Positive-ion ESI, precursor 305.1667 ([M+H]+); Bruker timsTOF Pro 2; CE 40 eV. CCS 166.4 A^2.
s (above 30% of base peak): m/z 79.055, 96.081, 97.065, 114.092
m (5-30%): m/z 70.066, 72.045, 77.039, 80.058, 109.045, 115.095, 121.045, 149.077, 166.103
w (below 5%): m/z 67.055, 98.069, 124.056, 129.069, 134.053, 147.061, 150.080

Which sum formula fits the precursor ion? C17H22FN2O2+. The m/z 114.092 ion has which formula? C6H12NO+. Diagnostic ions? 109.045 = fluorobenzyl; 77.039 = phenyl. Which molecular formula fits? C17H21FN2O2. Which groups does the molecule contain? urea, benzene ring, aryl fluoride. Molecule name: 3-{[1-(3-fluorophenyl)cyclopropyl]methyl}-1-{7-oxabicyclo[2.2.1]heptan-2-yl}urea. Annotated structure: O=C(NCC1(c2cccc(F)c2)CC1)NC1CC2CCC1O2.
